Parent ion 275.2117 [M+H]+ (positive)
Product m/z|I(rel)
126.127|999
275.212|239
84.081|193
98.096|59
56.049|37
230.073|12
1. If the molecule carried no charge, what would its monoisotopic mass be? 274.2045
2. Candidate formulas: C17H26N2O (-0.3 ppm), C14H27FN2O2 (-4.5 ppm)
3. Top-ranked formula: C17H26N2O
4. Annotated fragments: 126.127 C8H16N+; 98.096 C6H12N+; 84.081 C5H10N+; 56.049 C3H6N+
5. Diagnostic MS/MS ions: 84.081 = tetrahydropyridinium (piperidine type)
6. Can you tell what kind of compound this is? Amino acids, peptides, and analogues
7. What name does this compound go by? Ropivacaine
8. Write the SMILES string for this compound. CCCN1CCCCC1C(=O)Nc1c(C)cccc1C
9. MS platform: Orbitrap ID-X
10. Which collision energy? NCE 20/30/60 merged
